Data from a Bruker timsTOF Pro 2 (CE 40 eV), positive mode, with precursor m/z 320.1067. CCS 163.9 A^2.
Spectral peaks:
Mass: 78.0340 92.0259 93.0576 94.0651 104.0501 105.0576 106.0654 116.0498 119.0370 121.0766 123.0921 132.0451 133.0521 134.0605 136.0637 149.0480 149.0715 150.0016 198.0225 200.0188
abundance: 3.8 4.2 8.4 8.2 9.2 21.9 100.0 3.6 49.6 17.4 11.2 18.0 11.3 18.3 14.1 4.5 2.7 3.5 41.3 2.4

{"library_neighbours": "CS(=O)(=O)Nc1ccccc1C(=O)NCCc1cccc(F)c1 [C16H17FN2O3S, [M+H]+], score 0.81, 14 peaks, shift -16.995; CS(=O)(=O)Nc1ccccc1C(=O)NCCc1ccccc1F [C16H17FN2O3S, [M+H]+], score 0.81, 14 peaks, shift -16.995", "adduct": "[M+H]+", "formula": "C15H17N3O3S", "smiles": "CS(=O)(=O)Nc1ccccc1C(=O)NCCc1ccccn1", "name": "2-methanesulfonamido-N-[2-(pyridin-2-yl)ethyl]benzamide"}
